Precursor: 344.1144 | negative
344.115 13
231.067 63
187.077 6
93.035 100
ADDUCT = [M-H]-
FORMULA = C18H19NO6
FRAGMENTS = 187.077 C12H11O2-, 93.035 C6H5O-
SMILES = Cc1oc(C(=O)N2CCOCC2C(=O)O)cc1COc1ccccc1
INSTRUMENT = Bruker timsTOF Pro 2
COLLISION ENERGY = 20/40/60 eV combined
CCS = 181.7
